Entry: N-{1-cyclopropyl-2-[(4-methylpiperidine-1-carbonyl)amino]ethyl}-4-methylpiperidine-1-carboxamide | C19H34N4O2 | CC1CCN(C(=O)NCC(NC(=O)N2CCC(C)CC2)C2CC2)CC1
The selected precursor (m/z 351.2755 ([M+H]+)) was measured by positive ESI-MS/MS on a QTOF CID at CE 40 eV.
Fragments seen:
# > 30 %
100.1124 [C6H14N+], 126.0919 [C7H12NO+]
# 5–30 %
83.0857 [C6H11+], 209.1652 [C12H21N2O+], 252.1712 [C13H22N3O2+]
# ≤ 5 %
84.0808 [C5H10N+], 97.0651 [C6H9O+], 98.0966 [C6H12N+], 143.1181 [C7H15N2O+]
Ion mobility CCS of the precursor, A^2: 195.7
